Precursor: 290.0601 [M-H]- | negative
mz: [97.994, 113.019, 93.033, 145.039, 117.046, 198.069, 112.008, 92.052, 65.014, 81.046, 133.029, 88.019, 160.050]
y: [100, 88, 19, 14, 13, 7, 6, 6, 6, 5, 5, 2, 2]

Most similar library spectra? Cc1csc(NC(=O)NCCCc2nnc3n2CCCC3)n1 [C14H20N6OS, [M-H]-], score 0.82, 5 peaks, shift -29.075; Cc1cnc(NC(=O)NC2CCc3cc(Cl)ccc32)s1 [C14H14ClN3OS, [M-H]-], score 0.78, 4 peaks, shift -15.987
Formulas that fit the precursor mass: C13H13N3O3S (-1.3 ppm), C9H17F3NO2PS (+1.4 ppm), C8H16F3N3OS2 (-4.5 ppm), C10H20ClF2NS2 (-6.9 ppm), C9H13N3O8 (-9.9 ppm); 48 CHNOPSFCl formulas within 10 ppm
What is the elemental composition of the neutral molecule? C13H13N3O3S
Elemental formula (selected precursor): C13H12N3O3S-
Assign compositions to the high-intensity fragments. 145.039 C8H5N2O-; 113.019 C4H5N2S-; 97.994 C3H2N2S-; 93.033 C6H5O-; 92.052 C6H6N-
What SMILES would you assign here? c1(C)csc(NC(=O)c2ccccc2OCC(N)=O)n1
What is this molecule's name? 2-(carbamoylmethoxy)-N-(4-methyl-1,3-thiazol-2-yl)benzamide
Instrument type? Bruker timsTOF Pro 2
Which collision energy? 60 eV
CCS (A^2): 163.9
